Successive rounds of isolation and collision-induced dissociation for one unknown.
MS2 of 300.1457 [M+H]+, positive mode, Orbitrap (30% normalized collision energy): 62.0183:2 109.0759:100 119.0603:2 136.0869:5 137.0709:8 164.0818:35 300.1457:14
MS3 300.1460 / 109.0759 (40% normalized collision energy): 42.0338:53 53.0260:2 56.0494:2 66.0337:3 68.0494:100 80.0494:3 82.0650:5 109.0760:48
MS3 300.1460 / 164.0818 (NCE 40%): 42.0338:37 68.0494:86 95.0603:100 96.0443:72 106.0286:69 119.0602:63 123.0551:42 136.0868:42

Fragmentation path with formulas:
C15H18N5O2+, minus C9H9N3O2 gives C6H9N2+
C15H18N5O2+, minus C7H8N2O gives C8H10N3O+
Question: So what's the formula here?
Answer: C15H17N5O2
Question: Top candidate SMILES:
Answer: Cc1nn(C)cc1CC(=O)Nc1cn(C)nc1-c1ccco1
